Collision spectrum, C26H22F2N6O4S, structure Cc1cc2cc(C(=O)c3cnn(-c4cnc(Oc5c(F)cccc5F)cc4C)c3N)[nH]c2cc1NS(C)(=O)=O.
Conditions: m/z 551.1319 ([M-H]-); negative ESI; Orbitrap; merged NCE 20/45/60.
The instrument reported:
mass/charge    INTENSITY      Ion
63.9619        38             O2S-
65.0140        8              C3HN2-
78.9854        50             CH3O2S-
144.0687       7
145.0766       11             C9H9N2-
210.0668       15
211.0747       18
223.0541       95
236.0700       6
290.0589       35
471.1375       8              C25H17F2N6O2-
551.1299       100            C26H21F2N6O4S-
